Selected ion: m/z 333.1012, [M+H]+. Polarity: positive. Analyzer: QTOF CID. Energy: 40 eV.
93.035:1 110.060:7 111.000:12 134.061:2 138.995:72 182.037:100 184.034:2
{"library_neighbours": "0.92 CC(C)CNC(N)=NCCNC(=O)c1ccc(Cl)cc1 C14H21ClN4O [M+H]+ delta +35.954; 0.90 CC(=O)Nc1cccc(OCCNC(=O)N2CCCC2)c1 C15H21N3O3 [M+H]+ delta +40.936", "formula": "C17H17ClN2O3", "fragments": "182.037 C9H9ClNO+; 138.995 C7H4ClO+; 111.000 C6H4Cl+", "smiles": "CC(=O)Nc1cccc(OCCNC(=O)c2cccc(Cl)c2)c1", "name": "3-chloro-N-[2-(3-acetamidophenoxy)ethyl]benzamide"}
